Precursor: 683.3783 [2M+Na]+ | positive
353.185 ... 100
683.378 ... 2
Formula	C19H26N2O3
Instrument	Bruker timsTOF Pro 2
Collision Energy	20 eV
Ccs	258.9
